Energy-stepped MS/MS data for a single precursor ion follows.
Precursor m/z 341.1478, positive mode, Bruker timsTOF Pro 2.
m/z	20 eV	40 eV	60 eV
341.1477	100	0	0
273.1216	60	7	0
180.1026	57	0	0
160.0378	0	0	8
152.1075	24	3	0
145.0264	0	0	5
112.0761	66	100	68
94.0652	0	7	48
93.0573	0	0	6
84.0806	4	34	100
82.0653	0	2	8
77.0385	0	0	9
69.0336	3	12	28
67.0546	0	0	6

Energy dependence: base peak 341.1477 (C17H20F3N2O2+) at low CE -> 84.0806 (C5H10N+) at high CE.
ADDUCT	[M+H]+
FRAGMENTS	273.1216 C13H16F3N2O+, 180.1026 C10H14NO2+, 152.1075 C9H14NO+, 112.0761 C6H10NO+, 94.0652 C6H8N+, 84.0806 C5H10N+, 69.0336 C4H5O+
FORMULA	C17H19F3N2O2
SMILES	O=C(Nc1cccc(C(F)(F)F)c1)C1CCN(C(=O)C2CC2)CC1
